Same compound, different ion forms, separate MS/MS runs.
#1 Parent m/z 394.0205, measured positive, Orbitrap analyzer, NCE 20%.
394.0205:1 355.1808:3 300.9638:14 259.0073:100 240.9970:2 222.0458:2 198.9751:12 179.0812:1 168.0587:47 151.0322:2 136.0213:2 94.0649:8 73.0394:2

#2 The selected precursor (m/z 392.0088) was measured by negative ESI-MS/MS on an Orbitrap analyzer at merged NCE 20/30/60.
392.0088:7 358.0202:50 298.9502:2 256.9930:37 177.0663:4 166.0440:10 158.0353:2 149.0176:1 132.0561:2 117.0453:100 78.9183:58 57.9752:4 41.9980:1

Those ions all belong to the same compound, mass 393.0132 from 394.0205 as [M+H]+, 393.0161 from 392.0088 as [M-H]-.
1. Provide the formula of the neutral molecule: C16H16BrN3O2S
2. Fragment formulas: from the [M-H]- precursor, 256.9930 C9H10BrN2O2-, 177.0663 C9H9N2O2-, 166.0440 C7H8N3S-, 78.9183 Br-, 57.9752 CNS-
3. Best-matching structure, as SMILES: COc1ccc(CC(=O)NNC(=S)Nc2ccccc2)cc1Br
